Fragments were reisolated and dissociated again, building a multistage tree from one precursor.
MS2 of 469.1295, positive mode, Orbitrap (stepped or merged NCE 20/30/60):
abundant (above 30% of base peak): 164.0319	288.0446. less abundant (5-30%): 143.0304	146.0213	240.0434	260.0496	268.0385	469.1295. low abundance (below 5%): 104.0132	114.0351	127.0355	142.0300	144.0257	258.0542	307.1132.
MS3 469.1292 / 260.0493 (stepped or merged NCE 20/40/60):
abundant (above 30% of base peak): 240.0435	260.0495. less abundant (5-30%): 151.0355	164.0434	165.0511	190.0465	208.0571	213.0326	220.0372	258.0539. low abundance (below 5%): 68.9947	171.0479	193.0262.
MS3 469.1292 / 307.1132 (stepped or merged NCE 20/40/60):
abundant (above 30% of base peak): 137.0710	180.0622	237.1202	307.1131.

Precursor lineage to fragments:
C21H18F5N4O3+, minus C9H11N3O3 gives C12H7F5N+
Q: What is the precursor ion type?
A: [M+H]+
Q: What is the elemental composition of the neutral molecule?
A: C21H17F5N4O3
Q: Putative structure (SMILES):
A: CN1CCCn2c1cc(OCc1cc(F)c(Oc3ccc(C(F)(F)F)nc3)c(F)c1)nc2=O
Q: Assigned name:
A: Lp-PLA2-IN-1
